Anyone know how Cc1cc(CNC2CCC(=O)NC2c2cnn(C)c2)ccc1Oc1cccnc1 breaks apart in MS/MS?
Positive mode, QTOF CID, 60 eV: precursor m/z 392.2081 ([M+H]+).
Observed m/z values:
• 198.0919 → 100
• 78.0339 → 57
• 121.0655 → 35
• 170.0975 → 13
• 130.0652 → 10
• 91.0541 → 10
• 119.0492 → 9
• 154.0657 → 9
